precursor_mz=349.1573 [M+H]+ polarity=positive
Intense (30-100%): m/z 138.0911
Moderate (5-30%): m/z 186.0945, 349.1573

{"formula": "C18H24N2O3S", "precursor_ion": "C18H25N2O3S+", "fragments": "186.0945 C9H16NOS+, 138.0911 C8H12NO+", "smiles": "O=C(NCCC(CCO)c1cccs1)Nc1ccccc1OCC", "instrument": "Orbitrap ID-X", "collision_energy": "NCE 15"}
